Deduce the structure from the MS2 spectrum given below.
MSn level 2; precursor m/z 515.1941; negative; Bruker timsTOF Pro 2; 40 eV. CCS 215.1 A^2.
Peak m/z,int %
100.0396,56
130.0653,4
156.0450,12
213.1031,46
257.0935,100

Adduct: [2M-H]-
What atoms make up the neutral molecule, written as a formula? C14H14N2O3
Best-matching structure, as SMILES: O=C(O)C1CN(C(=O)Cc2c[nH]c3ccccc23)C1
